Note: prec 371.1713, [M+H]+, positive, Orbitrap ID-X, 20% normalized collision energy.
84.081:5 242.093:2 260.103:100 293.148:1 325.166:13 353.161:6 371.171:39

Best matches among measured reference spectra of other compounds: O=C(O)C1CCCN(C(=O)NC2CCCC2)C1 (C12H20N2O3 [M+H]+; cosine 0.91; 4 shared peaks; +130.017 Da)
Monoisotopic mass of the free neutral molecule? 370.1641
Formulas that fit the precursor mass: C17H30ClF2O2P (+0.1 ppm), C19H22N4O4 (-0.2 ppm), C15H26F3N2O3P (+1.9 ppm), C16H23FN4O5 (-3.3 ppm); 38 CHNOPSFCl formulas within 5 ppm
Candidate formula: C19H22N4O4
Ion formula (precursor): C19H23N4O4+
Structure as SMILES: O=C(CCn1ccnc1)Nc1cccc(C(=O)N2CCCCC2C(=O)O)c1
